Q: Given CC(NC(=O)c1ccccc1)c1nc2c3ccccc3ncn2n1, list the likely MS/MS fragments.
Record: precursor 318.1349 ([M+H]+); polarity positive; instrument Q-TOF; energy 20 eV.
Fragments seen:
77.0396 4 C6H5+
105.0341 73 C7H5O+
122.0608 6 C7H8NO+
197.0828 100 C11H9N4+
318.1356 56 C18H16N5O+
CCS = 175.3
